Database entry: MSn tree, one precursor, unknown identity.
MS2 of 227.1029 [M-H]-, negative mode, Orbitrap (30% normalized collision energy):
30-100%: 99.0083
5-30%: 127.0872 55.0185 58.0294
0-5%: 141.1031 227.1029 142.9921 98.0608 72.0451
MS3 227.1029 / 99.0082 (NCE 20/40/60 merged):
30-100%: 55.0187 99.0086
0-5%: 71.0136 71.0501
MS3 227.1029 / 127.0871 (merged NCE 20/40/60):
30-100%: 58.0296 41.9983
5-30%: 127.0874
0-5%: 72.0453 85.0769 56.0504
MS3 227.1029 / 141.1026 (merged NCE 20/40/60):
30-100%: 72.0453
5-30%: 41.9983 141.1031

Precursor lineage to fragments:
C10H15N2O4-, minus C6H12N2O gives C4H3O3-
C10H15N2O4-, minus C4H4O3 gives C6H11N2O-
C10H15N2O4-, minus C3H2O3 gives C7H13N2O-
- Identify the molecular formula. C10H16N2O4
- Can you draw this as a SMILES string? C1CN(C(=O)CCC(=O)O)CCN1C(C)=O
